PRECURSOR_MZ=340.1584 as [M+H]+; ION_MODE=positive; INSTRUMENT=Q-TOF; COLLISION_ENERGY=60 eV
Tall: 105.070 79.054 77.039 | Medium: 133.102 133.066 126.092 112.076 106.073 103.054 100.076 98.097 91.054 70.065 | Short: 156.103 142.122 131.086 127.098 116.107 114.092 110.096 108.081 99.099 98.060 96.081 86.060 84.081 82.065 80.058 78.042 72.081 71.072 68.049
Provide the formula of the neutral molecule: C17H25NO4S
Best-matching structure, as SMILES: Cc1ccc(S(=O)(=O)C(C)C(=O)N2CC(C)OC(C)C2)c(C)c1
